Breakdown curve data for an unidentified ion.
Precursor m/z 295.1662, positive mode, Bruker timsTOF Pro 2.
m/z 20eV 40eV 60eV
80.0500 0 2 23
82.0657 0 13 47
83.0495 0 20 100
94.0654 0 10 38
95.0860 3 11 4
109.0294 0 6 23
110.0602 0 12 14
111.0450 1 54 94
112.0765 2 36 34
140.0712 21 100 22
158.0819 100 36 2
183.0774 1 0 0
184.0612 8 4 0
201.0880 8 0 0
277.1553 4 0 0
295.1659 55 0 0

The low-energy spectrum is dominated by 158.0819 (C7H12NO3+), the high-energy spectrum by 83.0495 (C5H7O+).
{"adduct": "[M+H]+", "fragments": "158.0819 C7H12NO3+; 140.0712 C7H10NO2+; 112.0765 C6H10NO+; 111.0450 C6H7O2+; 110.0602 C6H8NO+; 109.0294 C6H5O2+; 95.0860 C7H11+; 94.0654 C6H8N+", "formula": "C15H22N2O4", "smiles": "C12COCC1(C(=O)O)CN(C(=O)NC1CC3(CCC3)C1)C2"}
